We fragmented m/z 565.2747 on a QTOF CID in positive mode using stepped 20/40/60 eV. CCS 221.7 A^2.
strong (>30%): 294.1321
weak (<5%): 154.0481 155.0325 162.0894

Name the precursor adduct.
[2M+Na]+
Elemental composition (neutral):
C13H21NO5
Which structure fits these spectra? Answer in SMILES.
O=C(O)CC1(NC(=O)C2COCCO2)CCCCC1
